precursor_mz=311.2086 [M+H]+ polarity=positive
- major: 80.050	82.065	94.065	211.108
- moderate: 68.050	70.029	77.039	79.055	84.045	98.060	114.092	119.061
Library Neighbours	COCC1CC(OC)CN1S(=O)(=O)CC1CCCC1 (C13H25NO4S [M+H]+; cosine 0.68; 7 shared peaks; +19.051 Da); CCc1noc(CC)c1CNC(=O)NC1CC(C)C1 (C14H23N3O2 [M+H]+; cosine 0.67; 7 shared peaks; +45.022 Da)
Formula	C15H26N4O3
Fragments	94.065 C6H8N+, 82.065 C5H8N+, 80.050 C5H6N+
Groups	amide; methoxy; pyrrolidine
Smiles	COCC1CC(OC)CN1C(=O)c1cn(CCC(C)C)nn1
Instrument	Bruker timsTOF Pro 2
Collision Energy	60 eV
Ccs	177.9
